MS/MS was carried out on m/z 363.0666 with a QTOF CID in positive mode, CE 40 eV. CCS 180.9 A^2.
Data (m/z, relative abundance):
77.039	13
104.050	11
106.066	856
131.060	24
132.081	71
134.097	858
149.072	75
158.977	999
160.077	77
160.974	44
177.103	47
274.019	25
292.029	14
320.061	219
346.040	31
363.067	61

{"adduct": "[M+H]+", "formula": "C18H16Cl2N2O2", "smiles": "NC(=O)c1cccc2c1CCCN2C(=O)Cc1ccc(Cl)cc1Cl"}
